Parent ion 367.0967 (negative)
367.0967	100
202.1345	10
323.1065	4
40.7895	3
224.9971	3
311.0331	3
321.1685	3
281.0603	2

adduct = [M-H]-
formula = C16H20N2O6S
fragments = 323.1065 C15H19N2O4S-
neutral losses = CO2 (carbon dioxide) to 323.1065
smiles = Cc1c(C(=O)O)sc2[nH]c(=O)n(C(C)(C)C(=O)OC(C)(C)C)c(=O)c12
instrument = Orbitrap ID-X
collision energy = NCE 20
